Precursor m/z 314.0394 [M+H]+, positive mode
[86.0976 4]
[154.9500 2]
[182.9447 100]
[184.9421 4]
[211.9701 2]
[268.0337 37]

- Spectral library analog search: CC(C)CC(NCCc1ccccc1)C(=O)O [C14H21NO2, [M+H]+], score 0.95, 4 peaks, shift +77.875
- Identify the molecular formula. C13H16BrNO3
- NEUTRAL_LOSSES: CH2O2 (formic acid (or H2O + CO)) to 268.0337
- Please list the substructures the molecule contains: carboxylic acid; amide; benzene ring; aryl bromide
- Molecular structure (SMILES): N(C(=O)c1cccc(Br)c1)C(CC(C)C)C(=O)O
- Instrument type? Bruker timsTOF Pro 2
- Collision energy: 20 eV
- Collision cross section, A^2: 237.4
